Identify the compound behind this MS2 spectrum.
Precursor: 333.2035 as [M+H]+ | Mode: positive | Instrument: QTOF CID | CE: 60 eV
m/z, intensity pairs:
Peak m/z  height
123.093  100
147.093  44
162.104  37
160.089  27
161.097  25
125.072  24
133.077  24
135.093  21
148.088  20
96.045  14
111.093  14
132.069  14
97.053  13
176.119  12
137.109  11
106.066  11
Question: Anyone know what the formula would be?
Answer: C16H24N6O2
Question: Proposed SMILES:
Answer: CCc1noc(CNC2CC(=O)N(C)C2c2c(C)nn(C)c2C)n1
